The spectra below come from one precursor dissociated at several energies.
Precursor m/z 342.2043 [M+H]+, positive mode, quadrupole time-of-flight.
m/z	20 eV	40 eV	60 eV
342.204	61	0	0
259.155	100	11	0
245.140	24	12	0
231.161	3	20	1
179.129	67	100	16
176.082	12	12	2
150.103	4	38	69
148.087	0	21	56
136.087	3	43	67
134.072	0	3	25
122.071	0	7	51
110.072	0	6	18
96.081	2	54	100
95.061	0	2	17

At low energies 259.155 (C14H19N4O+) dominates the spectrum; 96.081 (C6H10N+) does so at high energies.
1. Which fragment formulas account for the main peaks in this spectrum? 259.155 C14H19N4O+; 245.140 C13H17N4O+; 231.161 C13H19N4+; 179.129 C9H15N4+; 176.082 C9H10N3O+; 150.103 C8H12N3+; 148.087 C8H10N3+; 136.087 C7H10N3+
2. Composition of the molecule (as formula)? C17H23N7O
3. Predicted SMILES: n1oc(CN2CCCCC2c2n[nH]c(C)n2)cc1-c1cnn(C)c1C
